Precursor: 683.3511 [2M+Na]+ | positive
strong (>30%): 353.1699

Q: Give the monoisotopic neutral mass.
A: 330.1804
Q: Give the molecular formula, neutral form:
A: C16H22N6O2
Q: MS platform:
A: Bruker timsTOF Pro 2
Q: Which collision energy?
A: 60 eV
Q: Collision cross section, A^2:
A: 259.4
